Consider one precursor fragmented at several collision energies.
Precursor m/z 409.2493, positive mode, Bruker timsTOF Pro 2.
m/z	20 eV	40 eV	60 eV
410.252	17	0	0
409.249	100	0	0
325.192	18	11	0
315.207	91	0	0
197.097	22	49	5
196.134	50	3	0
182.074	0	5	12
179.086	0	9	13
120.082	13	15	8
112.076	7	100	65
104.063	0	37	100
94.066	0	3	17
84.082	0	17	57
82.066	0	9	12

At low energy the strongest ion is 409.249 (C25H33N2O3+), but at high energy 104.063 (C8H8+) outgrows it.
{"adduct": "[M+H]+", "fragments": "325.192 C20H25N2O2+, 315.207 C19H27N2O2+, 197.097 C14H13O+, 196.134 C11H18NO2+, 182.074 C13H10O+, 179.086 C14H11+, 120.082 C8H10N+, 112.076 C6H10NO+", "formula": "C25H32N2O3", "smiles": "CC(C)(C)C(=O)N1CCC(C(=O)NCc2ccc(COc3ccccc3)cc2)CC1", "name": "1-(2,2-dimethylpropanoyl)-N-{[4-(phenoxymethyl)phenyl]methyl}piperidine-4-carboxamide"}
